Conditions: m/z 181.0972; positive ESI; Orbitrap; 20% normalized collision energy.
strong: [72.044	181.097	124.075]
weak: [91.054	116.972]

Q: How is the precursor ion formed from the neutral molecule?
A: [M]+
Q: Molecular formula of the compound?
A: C9H13N2O2+
Q: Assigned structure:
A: c1cc(OC(=O)N(C)C)c[n+](C)c1
Q: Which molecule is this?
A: pyridostigmine
